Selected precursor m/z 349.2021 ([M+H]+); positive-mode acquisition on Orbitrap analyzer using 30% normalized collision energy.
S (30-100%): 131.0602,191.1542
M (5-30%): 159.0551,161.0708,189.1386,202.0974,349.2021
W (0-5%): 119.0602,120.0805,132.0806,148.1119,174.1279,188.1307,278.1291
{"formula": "C21H24N4O", "smiles": "CCC1CN(c2ccccc2)CCN1C(=O)Cc1c[nH]c2ncccc12"}
